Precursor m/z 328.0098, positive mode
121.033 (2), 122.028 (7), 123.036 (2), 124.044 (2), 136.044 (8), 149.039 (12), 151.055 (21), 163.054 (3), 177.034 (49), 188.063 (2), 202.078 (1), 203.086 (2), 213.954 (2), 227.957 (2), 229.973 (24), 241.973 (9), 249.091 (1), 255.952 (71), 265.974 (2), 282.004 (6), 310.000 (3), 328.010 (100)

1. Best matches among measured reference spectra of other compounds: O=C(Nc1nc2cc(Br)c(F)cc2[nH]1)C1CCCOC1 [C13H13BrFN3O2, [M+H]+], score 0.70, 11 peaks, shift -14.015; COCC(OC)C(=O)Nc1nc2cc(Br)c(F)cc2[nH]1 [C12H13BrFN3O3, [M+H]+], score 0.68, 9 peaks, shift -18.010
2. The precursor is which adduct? [M+H]+
3. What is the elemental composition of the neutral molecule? C12H11BrFN3O2
4. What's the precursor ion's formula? C12H12BrFN3O2+
5. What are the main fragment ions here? 282.004 C11H10BrFN3+; 255.952 C8H4BrFN3O+; 241.973 C8H6BrFN3+; 229.973 C7H6BrFN3+; 136.044 C7H5FN2+
6. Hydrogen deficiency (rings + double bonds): 8
7. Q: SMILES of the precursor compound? O=C(CC1COC1)Nc1nc2cc(Br)c(F)cc2[nH]1
8. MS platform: Bruker timsTOF Pro 2
9. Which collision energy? 20/40/60 eV combined
10. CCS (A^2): 164.9
